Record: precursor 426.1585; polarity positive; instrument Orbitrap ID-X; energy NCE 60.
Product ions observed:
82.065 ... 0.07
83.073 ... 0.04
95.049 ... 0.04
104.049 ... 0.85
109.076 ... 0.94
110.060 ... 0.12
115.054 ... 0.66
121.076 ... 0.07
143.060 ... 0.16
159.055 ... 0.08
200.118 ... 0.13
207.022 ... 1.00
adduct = [M+H]+
formula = C21H23N5O3S
groups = amide; sulfonamide; benzene ring; pyridine; piperidine; pyrazole
smiles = Cc1ccc(NC(=O)C2CCCN(S(=O)(=O)c3cnn(-c4ccccc4)c3)C2)nc1
